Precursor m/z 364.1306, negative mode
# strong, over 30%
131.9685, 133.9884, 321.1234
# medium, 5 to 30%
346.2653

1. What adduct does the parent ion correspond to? [M-H]-
2. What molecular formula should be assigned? C15H22F3N3O2S
3. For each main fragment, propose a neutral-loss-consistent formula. 321.1234 C14H20F3N2OS-; 133.9884 C4H2F2NS-
4. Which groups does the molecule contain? urea; thiazole; trifluoromethyl
5. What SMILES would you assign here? CC(C)C1OCCCC1CNC(=O)NCc1nc(C(F)(F)F)cs1
6. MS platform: Bruker timsTOF Pro 2
7. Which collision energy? 40 eV
8. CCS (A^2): 189.8
